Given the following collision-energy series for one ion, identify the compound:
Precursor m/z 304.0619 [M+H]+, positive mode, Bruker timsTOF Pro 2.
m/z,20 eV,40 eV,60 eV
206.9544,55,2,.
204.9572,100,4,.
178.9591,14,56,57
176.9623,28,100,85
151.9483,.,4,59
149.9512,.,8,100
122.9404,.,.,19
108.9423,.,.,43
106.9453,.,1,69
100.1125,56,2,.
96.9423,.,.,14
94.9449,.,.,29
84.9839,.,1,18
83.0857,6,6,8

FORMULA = C12H15Cl2N3O2
SMILES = O=C(Cn1ncc(Cl)c(Cl)c1=O)NC1CCCCC1
